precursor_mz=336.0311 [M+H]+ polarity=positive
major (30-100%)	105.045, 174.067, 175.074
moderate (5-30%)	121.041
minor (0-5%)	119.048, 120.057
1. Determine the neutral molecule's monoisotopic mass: 335.0228
2. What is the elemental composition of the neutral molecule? C15H11Cl2N3O2
3. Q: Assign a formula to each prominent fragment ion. 174.067 C9H8N3O+
4. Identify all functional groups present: benzene ring, pyridine, aryl chloride
5. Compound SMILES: CC(Oc1ccc(Cl)cc1Cl)c1nc(-c2ccncc2)no1
6. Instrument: Bruker timsTOF Pro 2
7. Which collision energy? 40 eV
8. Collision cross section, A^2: 182.6
